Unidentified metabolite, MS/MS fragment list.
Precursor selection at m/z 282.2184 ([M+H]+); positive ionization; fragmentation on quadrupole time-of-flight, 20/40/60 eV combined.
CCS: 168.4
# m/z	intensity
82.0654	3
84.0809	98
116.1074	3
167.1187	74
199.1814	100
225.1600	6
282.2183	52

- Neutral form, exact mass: 281.2103
- Going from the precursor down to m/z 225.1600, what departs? C3H7N
- Which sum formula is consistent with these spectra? C15H27N3O2
- Proposed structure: CC1CN(CC2CCCN2C(=O)NC2CC2)CC(C)O1
